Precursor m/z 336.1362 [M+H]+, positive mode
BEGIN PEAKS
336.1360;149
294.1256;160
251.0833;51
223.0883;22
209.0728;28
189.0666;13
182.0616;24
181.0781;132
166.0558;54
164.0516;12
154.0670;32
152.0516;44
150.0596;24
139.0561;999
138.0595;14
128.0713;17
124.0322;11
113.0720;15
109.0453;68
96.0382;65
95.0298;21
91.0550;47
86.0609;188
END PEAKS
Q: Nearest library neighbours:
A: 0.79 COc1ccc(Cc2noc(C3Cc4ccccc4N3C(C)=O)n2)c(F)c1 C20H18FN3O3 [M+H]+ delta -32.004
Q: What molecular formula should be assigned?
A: C16H18FN3O4
Q: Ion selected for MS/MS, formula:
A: C16H19FN3O4+
Q: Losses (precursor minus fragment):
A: C2H2O (ketene) to 294.1256
Q: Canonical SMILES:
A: COc1ccc(Cc2noc(C3CN(C(C)=O)CCO3)n2)c(F)c1
Q: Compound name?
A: 1-(2-{3-[(2-fluoro-4-methoxyphenyl)methyl]-1,2,4-oxadiazol-5-yl}morpholin-4-yl)ethan-1-one
Q: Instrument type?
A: Bruker timsTOF Pro 2
Q: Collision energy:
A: stepped 20/40/60 eV
Q: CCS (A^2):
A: 169.3
